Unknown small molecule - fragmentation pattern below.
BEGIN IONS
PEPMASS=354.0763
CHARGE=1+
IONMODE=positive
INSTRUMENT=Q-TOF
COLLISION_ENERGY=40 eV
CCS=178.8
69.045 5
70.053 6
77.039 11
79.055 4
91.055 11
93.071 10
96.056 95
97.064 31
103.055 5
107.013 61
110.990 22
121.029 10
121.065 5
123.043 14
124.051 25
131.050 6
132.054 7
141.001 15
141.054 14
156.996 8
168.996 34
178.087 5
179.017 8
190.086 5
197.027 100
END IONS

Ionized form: [M+H]+. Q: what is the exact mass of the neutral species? 353.0682. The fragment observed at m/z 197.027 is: C9H9O3S+. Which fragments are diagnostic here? 77.039 = phenyl. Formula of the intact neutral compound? C14H15N3O6S. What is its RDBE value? 9. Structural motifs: carboxylic acid, sulfonamide, benzene ring, pyrazole. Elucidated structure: Cn1ncc(NS(=O)(=O)c2cccc3c2OCCCO3)c1C(=O)O.
